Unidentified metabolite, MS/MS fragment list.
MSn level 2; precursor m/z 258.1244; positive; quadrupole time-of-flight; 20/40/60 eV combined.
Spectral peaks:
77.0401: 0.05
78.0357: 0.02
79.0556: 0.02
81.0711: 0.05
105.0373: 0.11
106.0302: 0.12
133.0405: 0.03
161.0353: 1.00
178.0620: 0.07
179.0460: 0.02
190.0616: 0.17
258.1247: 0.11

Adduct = [M+H]+
Formula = C14H15N3O2
Smiles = C1C2CCN(C(=O)c3cc(-c4ccco4)[nH]n3)CC12
